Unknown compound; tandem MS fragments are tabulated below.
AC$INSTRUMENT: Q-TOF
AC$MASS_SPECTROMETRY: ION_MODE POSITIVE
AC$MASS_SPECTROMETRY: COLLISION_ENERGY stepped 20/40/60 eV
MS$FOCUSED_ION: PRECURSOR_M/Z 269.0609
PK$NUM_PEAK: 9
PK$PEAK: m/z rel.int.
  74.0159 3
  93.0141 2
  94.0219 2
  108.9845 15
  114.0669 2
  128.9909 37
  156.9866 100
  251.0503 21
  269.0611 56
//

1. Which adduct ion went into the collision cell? [M+H]+
2. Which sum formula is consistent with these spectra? C11H10ClFN4O
3. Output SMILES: Cc1nc(NC(=O)c2c(F)cccc2Cl)n(C)n1
